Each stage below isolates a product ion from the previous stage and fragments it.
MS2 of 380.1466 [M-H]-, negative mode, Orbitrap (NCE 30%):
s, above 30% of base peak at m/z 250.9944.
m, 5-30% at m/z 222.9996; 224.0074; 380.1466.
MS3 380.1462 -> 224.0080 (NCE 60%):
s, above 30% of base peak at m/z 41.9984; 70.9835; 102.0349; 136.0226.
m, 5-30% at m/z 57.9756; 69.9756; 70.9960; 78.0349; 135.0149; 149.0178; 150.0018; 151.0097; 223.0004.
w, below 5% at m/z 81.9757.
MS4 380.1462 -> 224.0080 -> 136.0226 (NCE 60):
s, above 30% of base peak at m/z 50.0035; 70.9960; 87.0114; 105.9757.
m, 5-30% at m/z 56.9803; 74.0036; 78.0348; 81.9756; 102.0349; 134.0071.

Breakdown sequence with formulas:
C18H26N3O2S2- -(C9H18NO)-> C9H8N2OS2-
Deduce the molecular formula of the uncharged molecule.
C18H27N3O2S2
What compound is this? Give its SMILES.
CCCCN(CCCC)C(=O)CSc1nc2sc(C)c(C)c2c(=O)[nH]1
